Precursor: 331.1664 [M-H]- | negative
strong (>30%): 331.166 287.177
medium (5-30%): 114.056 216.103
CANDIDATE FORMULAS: C18H24N2O4 (+0.2 ppm), C15H28ClF3O2 (+2.1 ppm), C11H21F5N6 (-3.3 ppm); 19 CHNOPSFCl formulas within 5 ppm
FORMULA: C18H24N2O4
PRECURSOR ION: C18H23N2O4-
FRAGMENTS: 287.177 C17H23N2O2-, 216.103 C13H14NO2-, 114.056 C5H8NO2-
NEUTRAL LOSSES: CO2 (carbon dioxide) to 287.177
GROUPS: carboxylic acid; amide; benzene ring
SMILES: CC(C)(C)c1ccc(C(=O)NCC(=O)NC(C(=O)O)C2CC2)cc1
INSTRUMENT: Orbitrap ID-X
COLLISION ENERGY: 20% (normalized)
